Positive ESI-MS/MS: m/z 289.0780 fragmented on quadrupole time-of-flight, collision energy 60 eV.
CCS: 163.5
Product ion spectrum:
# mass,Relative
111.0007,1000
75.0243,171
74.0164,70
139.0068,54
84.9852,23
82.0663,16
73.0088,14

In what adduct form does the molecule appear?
[M+H]+
Composition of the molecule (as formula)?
C12H17ClN2O2S
Q: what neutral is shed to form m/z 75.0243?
C6H15ClN2O2S
Degrees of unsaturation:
5
Predicted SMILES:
CNC1CCCN(S(=O)(=O)c2ccc(Cl)cc2)C1
